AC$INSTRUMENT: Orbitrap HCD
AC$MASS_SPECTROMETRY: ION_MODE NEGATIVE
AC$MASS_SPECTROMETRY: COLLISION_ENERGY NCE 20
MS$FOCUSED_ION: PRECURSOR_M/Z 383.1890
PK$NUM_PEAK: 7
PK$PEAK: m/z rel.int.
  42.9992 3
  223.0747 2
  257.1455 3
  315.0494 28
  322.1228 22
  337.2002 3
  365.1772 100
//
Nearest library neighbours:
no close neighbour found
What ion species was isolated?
[M-H]-
Provide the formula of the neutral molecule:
C19H25BN4O4
Interpreted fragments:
365.1772 C19H22BN4O3-
Class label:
Organic acids and derivatives > Carboxylic acids and derivatives > Amino acids, peptides, and analogues
Proper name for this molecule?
Bortezomib
Any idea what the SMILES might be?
CC(C)CC(NC(=O)C(Cc1ccccc1)NC(=O)c1cnccn1)B(O)O
